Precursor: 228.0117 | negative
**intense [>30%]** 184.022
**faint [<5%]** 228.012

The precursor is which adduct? [M-H]-
Enter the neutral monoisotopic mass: 229.0197
Which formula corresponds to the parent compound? C12H7NO2S
Which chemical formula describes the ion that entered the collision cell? C12H6NO2S-
Superclass/class: Quinolines and derivatives
Canonical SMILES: O=C(O)c1cc2cc3ccccc3nc2s1
Which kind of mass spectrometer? Orbitrap ID-X
CE: 20% (normalized)
